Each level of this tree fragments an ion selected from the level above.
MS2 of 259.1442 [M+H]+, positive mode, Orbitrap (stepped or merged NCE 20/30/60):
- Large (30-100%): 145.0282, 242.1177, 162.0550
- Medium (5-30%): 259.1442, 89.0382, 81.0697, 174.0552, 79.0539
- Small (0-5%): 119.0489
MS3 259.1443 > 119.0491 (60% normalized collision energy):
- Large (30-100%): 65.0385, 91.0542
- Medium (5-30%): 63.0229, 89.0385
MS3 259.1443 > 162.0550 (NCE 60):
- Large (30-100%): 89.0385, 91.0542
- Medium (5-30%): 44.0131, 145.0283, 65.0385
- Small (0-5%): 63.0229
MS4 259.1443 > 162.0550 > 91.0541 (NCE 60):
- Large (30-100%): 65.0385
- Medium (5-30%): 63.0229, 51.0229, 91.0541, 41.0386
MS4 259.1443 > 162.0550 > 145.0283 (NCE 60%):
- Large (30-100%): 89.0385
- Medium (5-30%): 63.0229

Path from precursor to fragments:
C15H19N2O2+ -(C7H12N2O)-> C8H7O+
C15H19N2O2+ -(C6H11N)-> C9H8NO2+ -(C2HNO2)-> C7H7+
C15H19N2O2+ -(C6H11N)-> C9H8NO2+ -(H3N)-> C9H5O2+
Question: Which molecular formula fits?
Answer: C15H18N2O2
Question: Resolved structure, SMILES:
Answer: NCC1CCCC1NC(=O)c1cc2ccccc2o1
